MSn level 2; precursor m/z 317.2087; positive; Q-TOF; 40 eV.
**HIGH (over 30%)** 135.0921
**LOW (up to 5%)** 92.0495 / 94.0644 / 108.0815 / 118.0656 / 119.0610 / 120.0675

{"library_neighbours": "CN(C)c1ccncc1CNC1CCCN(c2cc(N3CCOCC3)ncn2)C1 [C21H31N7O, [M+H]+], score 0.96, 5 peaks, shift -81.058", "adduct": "[M+H]+", "candidate_formulas": "C8H26ClFN10 (-0.1 ppm), C16H24N6O (+0.8 ppm), C15H29ClN4O (-5.0 ppm), C10H26F2N6O3 (-6.4 ppm), C18H30F2S (-7.0 ppm); 17 CHNOPSFCl formulas within 10 ppm", "formula": "C16H24N6O", "fragments": "135.0921 C8H11N2+, 92.0495 C6H6N+", "groups": "tertiary amine; pyridine; morpholine", "smiles": "CCn1cnnc1C1CN(Cc2cnccc2N(C)C)CCO1"}
